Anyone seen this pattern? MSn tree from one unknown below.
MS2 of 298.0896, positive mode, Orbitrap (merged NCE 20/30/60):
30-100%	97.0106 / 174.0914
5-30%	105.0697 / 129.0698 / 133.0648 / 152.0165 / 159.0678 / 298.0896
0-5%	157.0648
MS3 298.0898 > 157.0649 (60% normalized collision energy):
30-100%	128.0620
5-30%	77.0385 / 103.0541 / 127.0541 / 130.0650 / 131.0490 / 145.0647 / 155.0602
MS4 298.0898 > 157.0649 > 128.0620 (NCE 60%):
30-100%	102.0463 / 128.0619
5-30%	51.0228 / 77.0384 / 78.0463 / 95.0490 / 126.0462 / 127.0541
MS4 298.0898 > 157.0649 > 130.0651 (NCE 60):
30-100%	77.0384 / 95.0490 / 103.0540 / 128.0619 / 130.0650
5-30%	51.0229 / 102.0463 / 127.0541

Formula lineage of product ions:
C17H16NO2S+ -(C6H7NOS)-> C11H9O+ -(CHO)-> C10H8+
Which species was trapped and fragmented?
[M+H-H2O]+
What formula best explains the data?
C17H17NO3S
Inferred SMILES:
CC(O)(CNC(=O)Cc1ccsc1)c1cc2ccccc2o1
